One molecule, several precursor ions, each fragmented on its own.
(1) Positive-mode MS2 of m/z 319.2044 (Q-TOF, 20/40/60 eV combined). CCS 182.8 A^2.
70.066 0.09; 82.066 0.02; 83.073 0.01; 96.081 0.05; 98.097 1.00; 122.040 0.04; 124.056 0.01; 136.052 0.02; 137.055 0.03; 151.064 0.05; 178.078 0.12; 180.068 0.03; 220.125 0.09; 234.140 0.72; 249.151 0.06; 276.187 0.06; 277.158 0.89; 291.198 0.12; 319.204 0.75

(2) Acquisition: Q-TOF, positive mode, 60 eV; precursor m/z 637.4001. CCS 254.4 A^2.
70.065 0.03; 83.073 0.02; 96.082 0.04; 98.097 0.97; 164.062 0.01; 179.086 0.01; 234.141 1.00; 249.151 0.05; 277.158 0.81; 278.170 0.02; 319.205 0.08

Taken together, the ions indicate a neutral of 318.1971 from 319.2044 as [M+H]+, 318.1964 from 637.4001 as [2M+H]+.
FORMULA: C16H23FN6
FRAGMENTS: from the [M+H]+ precursor, 277.158 C13H18FN6+, 122.040 C7H5FN+, 98.097 C6H12N+, 96.081 C6H10N+, 70.066 C4H8N+
SMILES: CC(C)n1nnnc1-c1ccc(NC2CCN(C)CC2)cc1F
